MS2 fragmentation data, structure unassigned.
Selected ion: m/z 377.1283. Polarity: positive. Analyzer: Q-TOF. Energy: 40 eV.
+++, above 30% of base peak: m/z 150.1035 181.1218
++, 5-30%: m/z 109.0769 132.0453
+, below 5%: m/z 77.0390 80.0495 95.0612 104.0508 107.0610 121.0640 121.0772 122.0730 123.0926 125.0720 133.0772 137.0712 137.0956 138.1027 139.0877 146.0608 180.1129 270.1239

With [M+H]+ as the ion type, we get M = 377.1283 - 1.0073 = 376.1210.
Accurate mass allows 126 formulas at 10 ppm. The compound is C17H20N4O4S (+1.3 ppm, 10 rings plus double bonds).
Annotated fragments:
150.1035 C8H12N3+, loss of C9H9NO4S
132.0453 C8H6NO+, loss of C9H15N3O3S
123.0926 C7H11N2+, loss of C10H10N2O4S
121.0772 C7H9N2+, loss of C10H12N2O4S
109.0769 C6H9N2+, loss of C11H12N2O4S
Cleavage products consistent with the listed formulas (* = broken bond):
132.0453 *Cc1noc2ccccc12
123.0926 *CC(*)c1cnn(CC)c1
121.0772 *CC(*)c1cnn(CC)c1
109.0769 *C(*)c1cnn(CC)c1
Verdict: CCn1cc(C2CN(S(=O)(=O)Cc3noc4ccccc34)CCO2)cn1 (formula C17H20N4O4S).
